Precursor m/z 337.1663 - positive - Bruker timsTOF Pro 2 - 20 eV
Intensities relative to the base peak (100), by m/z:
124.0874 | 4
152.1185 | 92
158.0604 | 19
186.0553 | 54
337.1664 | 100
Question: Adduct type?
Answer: [M+H]+
Question: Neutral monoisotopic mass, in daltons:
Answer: 336.1586
Question: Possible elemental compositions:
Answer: C19H20N4O2 (+1.2 ppm), C11H24F4N4OS (-5.0 ppm), C12H25FN6S2 (+7.2 ppm), C10H23F3N4O5 (-9.0 ppm), C17H30Cl2O2 (-9.7 ppm); 45 CHNOPSFCl formulas within 10 ppm
Question: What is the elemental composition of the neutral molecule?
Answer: C19H20N4O2
Question: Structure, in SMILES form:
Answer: Cn1nc(C2CCC2)cc1NC(=O)Cc1cc2ccccc2[nH]c1=O
